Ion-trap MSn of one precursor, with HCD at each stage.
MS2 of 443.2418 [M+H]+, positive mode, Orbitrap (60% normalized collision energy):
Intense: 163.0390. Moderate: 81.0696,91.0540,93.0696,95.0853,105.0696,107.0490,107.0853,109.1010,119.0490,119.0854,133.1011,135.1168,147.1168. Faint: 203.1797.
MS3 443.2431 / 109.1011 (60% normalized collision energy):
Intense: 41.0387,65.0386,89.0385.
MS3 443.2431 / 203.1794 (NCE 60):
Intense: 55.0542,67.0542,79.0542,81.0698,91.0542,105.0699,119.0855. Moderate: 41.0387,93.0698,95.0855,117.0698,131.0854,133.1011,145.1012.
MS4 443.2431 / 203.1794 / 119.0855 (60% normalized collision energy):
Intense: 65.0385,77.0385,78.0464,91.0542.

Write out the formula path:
C26H35O6+, minus C18H22O6 gives C8H13+
C26H35O6+, minus C11H12O6 gives C15H23+, minus C6H12 gives C9H11+
{"formula": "C26H34O6", "np_class": "Shikimates and Phenylpropanoids > Coumarins", "smiles": "c1cc(OCC2C(C)(O)CCC3C(C)(C)C(OC(C)=O)CCC23C)cc2oc(=O)ccc12", "name": "3-O-Acetylepisamarcandin", "main_family": "Apiaceae"}
